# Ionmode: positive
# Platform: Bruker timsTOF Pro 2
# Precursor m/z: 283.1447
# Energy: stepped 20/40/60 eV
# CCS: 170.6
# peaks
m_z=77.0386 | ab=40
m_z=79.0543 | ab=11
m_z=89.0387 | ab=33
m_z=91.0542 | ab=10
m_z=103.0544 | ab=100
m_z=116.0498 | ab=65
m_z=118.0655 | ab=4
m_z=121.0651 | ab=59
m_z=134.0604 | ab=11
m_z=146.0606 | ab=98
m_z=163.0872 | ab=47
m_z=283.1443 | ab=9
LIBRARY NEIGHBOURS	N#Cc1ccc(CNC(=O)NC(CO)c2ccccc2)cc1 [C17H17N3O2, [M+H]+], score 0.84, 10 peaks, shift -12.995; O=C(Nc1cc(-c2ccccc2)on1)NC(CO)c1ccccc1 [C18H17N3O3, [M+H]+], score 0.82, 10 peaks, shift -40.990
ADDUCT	[M+H]+
NEUTRAL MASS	282.1368
FORMULA	C17H18N2O2
SMILES	COc1cc(C#N)ccc1CNC(CO)c1ccccc1
